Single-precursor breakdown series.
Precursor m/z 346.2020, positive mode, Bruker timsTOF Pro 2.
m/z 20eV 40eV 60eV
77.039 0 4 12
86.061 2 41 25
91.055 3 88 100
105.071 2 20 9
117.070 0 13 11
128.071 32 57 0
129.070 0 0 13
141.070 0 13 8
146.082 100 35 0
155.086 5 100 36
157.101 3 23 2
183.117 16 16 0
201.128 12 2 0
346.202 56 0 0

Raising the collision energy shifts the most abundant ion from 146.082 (C6H12NO3+) to 91.055 (C7H7+).
- which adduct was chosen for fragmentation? [M+H]+
- Fragment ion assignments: 201.128 C14H17O+; 183.117 C14H15+; 157.101 C12H13+; 155.086 C12H11+; 146.082 C6H12NO3+; 129.070 C10H9+; 128.071 C6H10NO2+; 117.070 C9H9+
- What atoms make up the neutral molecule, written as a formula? C20H27NO4
- Compound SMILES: O=C(O)CC1CN(C(=O)CC2CCC(c3ccccc3)CC2)CCO1
